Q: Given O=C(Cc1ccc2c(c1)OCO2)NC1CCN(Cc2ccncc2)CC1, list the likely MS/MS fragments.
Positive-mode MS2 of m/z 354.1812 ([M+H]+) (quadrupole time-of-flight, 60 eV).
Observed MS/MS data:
small peaks [below 5%]: m/z 65.040,70.067,104.051,107.060,119.061,148.113
mid-size peaks [5-30%]: m/z 77.039,80.050,93.057,105.034,106.065,121.076,147.091,175.123
big peaks [above 30% of base peak]: m/z 92.049,135.044
Collision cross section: 188.2
